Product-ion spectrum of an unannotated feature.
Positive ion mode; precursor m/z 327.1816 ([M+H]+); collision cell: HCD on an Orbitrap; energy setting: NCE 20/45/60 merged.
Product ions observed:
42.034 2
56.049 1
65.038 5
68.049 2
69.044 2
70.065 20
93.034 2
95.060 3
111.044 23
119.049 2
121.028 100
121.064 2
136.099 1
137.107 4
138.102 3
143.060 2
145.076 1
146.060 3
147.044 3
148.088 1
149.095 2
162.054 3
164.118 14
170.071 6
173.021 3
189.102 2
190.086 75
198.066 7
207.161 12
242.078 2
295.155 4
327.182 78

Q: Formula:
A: C18H22N4O2
Q: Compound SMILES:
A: CC(C)c1nccc(N2CCN(C(=O)c3cccc(O)c3)CC2)n1
